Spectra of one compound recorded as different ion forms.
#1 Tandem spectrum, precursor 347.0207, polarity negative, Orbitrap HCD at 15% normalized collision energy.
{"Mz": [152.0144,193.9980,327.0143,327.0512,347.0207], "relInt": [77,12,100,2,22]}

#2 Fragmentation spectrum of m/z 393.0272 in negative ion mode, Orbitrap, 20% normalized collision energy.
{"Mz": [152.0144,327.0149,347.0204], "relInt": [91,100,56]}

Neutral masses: 348.0280 from 347.0207 as [M-H]-, 348.0290 from 393.0272 as [M+HCOO]-.
FORMULA	C14H9ClF4N2O2
FRAGMENTS	from the [M+HCOO]- precursor, 347.0204 C14H8ClF4N2O2-, 327.0149 C14H7ClF3N2O2-
SMILES	FC(F)(F)c1cc(NC(=O)Nc2ccc(O)cc2F)ccc1Cl
